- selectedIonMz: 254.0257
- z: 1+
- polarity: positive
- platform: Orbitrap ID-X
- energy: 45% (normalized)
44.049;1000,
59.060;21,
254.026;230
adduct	[M+H]+
candidate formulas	C9H7F4NOS (-0.1 ppm), C9H8ClN5S (-1.9 ppm), C11H9Cl2N3 (+4.2 ppm), C12H6F3NS (+4.4 ppm); 14 CHNOPSFCl formulas within 5 ppm
formula	C9H8ClN5S
class	Organoheterocyclic compounds / Benzothiadiazoles
name	tizanidine
smiles	Clc1ccc2nsnc2c1NC1=NCCN1
